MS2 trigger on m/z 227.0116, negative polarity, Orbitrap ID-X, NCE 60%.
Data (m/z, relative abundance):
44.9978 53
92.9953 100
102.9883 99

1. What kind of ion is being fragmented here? [M+Cl]-
2. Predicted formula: C10H8O4
3. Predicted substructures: phenol; benzene ring
4. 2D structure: Cc1cc(=O)oc2cc(O)c(O)cc12
5. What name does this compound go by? 4-Methylesculetin
